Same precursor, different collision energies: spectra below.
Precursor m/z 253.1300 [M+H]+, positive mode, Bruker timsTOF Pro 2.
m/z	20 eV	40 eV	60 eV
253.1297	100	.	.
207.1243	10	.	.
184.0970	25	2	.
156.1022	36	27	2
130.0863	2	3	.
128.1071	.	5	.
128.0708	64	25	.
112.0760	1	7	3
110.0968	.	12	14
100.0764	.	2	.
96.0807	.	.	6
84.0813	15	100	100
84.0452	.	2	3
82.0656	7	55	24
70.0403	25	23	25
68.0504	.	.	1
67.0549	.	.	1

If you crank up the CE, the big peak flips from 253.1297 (C11H17N4O3+) to 84.0813 (C5H10N+).
Peak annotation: 207.1243 C10H15N4O+, 184.0970 C9H14NO3+, 156.1022 C8H14NO2+, 128.0708 C6H10NO2+, 110.0968 C7H12N+, 84.0813 C5H10N+, 82.0656 C5H8N+, 70.0403 C2H4N3+
State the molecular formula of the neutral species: C11H16N4O3
In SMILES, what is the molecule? CC(C(=O)N1CCCCC1C(=O)O)n1cncn1
